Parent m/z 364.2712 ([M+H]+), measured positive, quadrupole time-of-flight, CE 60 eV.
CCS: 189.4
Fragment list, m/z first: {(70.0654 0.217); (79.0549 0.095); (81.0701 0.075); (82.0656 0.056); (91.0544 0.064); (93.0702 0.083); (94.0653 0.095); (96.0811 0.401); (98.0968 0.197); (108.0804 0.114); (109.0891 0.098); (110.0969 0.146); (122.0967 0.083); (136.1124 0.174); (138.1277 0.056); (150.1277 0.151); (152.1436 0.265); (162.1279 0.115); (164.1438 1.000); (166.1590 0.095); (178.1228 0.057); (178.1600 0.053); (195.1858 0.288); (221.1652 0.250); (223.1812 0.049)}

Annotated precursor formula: C19H34N5O2+
Main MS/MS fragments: 195.1858 C12H23N2+; 164.1438 C11H18N+; 96.0811 C6H10N+
Can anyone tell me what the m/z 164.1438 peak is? C11H18N+
Name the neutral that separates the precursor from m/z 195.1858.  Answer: C7H11N3O2
Formula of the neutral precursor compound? C19H33N5O2
Any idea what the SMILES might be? Cc1noc(CN2CCC(C3CCCCCN3C(=O)NC(C)C)CC2)n1
